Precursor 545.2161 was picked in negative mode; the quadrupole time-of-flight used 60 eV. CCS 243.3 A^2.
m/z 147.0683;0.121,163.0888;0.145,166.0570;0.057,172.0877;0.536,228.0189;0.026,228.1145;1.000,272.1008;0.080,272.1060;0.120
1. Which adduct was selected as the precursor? [2M-H]-
2. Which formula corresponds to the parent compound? C14H15N3O3
3. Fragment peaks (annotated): 272.1060 C14H14N3O3-, 228.1145 C13H14N3O-, 172.0877 C10H10N3-
4. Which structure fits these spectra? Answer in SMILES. CCC(=O)Nc1cccc(-n2ncc(C(=O)O)c2C)c1
